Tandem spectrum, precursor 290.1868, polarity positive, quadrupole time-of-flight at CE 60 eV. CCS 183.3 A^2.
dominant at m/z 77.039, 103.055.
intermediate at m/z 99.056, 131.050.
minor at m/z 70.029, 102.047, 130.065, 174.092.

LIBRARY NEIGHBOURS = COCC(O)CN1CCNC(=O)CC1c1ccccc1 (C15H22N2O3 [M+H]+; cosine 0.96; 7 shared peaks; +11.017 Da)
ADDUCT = [M+H]+
FORMULA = C16H23N3O2
SMILES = CCCNC(=O)CN1CCNC(=O)CC1c1ccccc1
